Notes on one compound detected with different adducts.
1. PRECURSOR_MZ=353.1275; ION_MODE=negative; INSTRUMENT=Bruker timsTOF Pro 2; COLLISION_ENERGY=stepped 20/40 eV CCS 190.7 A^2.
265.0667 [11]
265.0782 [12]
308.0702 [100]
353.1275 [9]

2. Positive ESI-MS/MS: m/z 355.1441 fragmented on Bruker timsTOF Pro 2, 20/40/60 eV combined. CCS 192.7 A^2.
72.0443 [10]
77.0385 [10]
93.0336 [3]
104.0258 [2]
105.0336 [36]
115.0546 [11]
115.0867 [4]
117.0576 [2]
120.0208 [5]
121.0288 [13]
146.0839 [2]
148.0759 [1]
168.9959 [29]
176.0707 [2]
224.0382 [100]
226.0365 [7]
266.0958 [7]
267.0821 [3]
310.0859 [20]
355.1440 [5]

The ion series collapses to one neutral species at 354.1348 from 353.1275 as [M-H]-, 354.1368 from 355.1441 as [M+H]+.
FORMULA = C15H22N4O4S
FRAGMENTS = from the [M+H]+ precursor, 310.0859 C13H16N3O4S+; 224.0382 C10H10NO3S+; 168.9959 C7H5O3S+; 105.0336 C7H5O+; 72.0443 C3H6NO+
SMILES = C=CCNS(=O)(=O)c1cccc(C(=O)NCCNC(=O)N(C)C)c1
